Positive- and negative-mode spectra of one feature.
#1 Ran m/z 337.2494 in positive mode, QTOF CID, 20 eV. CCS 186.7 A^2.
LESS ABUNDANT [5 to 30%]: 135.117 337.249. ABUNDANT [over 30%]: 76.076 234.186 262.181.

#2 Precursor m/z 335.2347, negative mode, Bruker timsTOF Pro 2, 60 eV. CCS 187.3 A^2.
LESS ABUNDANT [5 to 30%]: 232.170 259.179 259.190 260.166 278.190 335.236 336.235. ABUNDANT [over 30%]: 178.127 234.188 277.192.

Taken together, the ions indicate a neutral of 336.2421 from 337.2494 as [M+H]+, 336.2420 from 335.2347 as [M-H]-.
Formula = C19H32N2O3
Fragments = from the [M+H]+ precursor, 262.181 C16H24NO2+, 234.186 C15H24NO+, 135.117 C10H15+, 76.076 C3H10NO+
Smiles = CC(C)C(NC(=O)C12CC3CC(CC(C3)C1)C2)C(=O)NCCCO
